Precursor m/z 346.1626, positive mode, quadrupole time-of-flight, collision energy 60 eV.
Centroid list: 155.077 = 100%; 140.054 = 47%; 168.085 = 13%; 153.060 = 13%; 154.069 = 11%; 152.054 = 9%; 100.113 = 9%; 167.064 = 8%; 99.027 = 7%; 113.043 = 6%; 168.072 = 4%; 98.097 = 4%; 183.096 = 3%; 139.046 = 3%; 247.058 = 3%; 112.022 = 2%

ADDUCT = [M+H]+
NEUTRAL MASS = 345.1545
PRECURSOR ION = C15H28N3O2S2+
FRAGMENTS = 168.085 C9H14NS+; 155.077 C8H13NS+; 140.054 C7H10NS+
FORMULA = C15H27N3O2S2
GROUPS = sulfonamide, piperidine, thiazole
SMILES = O=S(=O)(NCCc1nc(C(C)(C)C)cs1)N1CCCC(C)C1
